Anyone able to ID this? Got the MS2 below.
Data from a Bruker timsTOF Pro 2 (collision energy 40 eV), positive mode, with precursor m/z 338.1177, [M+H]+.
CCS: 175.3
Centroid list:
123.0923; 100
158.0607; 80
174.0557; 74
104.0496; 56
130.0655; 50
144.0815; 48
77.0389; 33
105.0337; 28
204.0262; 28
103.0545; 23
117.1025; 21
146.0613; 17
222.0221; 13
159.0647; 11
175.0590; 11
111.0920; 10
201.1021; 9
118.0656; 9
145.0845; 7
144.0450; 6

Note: [M+H]+ assumed; M = 338.1177 - 1.0073 = 337.1104 Da.
We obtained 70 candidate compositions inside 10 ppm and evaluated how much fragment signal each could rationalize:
C13H13F2N7O2 +1.6 ppm, 100%
C15H19N3O4S +2.4 ppm, 100%
C13H16FN7OS -5.0 ppm, 100%
C16H12FN7O +5.0 ppm, 100%
Coverage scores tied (C15H19N3O4S, C13H13F2N7O2); formula set to C15H19N3O4S (+2.4 ppm, RDBE 8).
Fragments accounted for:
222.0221 C10H8NO3S+, loss of C5H12N2O
158.0607 C10H8NO+, loss of C5H12N2O3S
146.0613 C9H8NO+, loss of C6H12N2O3S
130.0655 C9H8N+, loss of C6H12N2O4S
118.0656 C8H8N+, loss of C7H12N2O4S
117.1025 C5H13N2O+, loss of C10H7NO3S
77.0389 C6H5+, loss of C9H15N3O4S; phenyl
These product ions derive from CC(NS(=O)(=O)Cc1cc(-c2ccccc2)no1)C(=O)N(C)C, molecular formula C15H19N3O4S.
